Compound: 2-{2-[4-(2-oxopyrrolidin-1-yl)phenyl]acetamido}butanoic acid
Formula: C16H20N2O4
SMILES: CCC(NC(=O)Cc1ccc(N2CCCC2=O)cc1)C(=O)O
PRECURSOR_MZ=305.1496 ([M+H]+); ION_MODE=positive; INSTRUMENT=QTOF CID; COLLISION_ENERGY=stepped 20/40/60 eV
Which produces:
174.092   999 "C11H12NO+" / 202.087   563 "C12H12NO2+" / 106.066   166 "C7H8N+" / 259.144   161 "C15H19N2O2+" / 131.086   45 "C10H11+" / 305.150   45 "C16H21N2O4+" / 104.071   37 "C4H10NO2+" / 118.066   36 "C8H8N+" / 146.097   35 "C10H12N+" / 119.073   35 "C8H9N+"
